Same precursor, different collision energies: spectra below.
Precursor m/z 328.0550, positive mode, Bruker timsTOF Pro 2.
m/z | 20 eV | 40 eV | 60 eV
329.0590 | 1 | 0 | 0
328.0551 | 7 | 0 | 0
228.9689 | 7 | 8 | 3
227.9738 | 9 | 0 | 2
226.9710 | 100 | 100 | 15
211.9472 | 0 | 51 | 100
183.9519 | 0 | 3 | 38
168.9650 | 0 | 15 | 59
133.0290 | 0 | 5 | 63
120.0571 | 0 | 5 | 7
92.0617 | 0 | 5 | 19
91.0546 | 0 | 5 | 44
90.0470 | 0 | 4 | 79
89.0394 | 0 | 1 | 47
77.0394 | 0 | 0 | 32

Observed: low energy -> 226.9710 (C9H8BrO2+) base peak; high energy -> 211.9472 (C8H5BrO2+) base peak.
Which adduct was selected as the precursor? [M+H]+
Assigned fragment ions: 226.9710 C9H8BrO2+, 211.9472 C8H5BrO2+, 183.9519 C7H5BrO+, 168.9650 C7H6Br+, 91.0546 C7H7+, 90.0470 C7H6+, 89.0394 C7H5+, 77.0394 C6H5+
Formula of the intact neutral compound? C14H18BrNO3
Compound: 3-bromo-2-methoxy-6-methyl-N-[(oxolan-2-yl)methyl]benzamide
2D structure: COc1c(Br)ccc(C)c1C(=O)NCC1CCCO1
